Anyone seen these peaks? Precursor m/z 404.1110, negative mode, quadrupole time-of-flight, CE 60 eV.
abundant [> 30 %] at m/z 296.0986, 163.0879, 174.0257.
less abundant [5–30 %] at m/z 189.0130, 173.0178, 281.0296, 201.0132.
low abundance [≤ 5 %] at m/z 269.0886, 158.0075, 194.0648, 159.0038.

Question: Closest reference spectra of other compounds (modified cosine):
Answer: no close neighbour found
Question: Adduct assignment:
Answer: [M-H]-
Question: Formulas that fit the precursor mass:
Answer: C19H23N3O3S2 (+0.5 ppm), C17H28NO4PS2 (-3.6 ppm), C15H20F5NO6 (-6.9 ppm); 158 CHNOPSFCl formulas within 10 ppm
Question: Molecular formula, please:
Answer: C19H23N3O3S2
Question: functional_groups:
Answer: amide, sulfonamide, benzene ring, thiazole
Question: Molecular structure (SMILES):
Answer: CN(C)S(=O)(=O)c1ccc(-c2csc(NC(=O)C3CC4CCC3C4)n2)cc1
Question: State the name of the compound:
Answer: N-{4-[4-(dimethylsulfamoyl)phenyl]-1,3-thiazol-2-yl}bicyclo[2.2.1]heptane-2-carboxamide
